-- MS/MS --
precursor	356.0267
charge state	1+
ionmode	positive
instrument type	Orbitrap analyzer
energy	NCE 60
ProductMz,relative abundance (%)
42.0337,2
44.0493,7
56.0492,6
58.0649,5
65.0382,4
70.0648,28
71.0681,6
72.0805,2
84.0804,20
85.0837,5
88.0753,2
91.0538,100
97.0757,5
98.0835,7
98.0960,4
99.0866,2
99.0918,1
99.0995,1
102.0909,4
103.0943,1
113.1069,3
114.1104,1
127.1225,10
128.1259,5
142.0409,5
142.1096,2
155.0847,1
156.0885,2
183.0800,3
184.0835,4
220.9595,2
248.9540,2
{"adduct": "[M+H]+", "formula": "C18H14BrNO2", "fragments": "142.0409 C10H6O+; 91.0538 C7H7+; 56.0492 C3H6N+"}
